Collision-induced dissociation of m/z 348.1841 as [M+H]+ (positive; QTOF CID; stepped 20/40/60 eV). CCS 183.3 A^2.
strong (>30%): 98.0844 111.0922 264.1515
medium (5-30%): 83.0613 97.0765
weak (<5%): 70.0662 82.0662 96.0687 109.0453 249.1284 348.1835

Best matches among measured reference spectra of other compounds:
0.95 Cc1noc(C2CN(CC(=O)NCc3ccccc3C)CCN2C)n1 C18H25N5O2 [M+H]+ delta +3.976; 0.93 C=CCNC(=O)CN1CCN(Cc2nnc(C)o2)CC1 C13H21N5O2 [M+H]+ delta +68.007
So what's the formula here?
C17H22FN5O2
Interpreted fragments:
264.1515 C14H19FN3O+; 111.0922 C6H11N2+; 98.0844 C5H10N2+
Identify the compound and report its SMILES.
c1cccc(CNC(=O)CN2CCN(C)C(c3nc(C)no3)C2)c1F
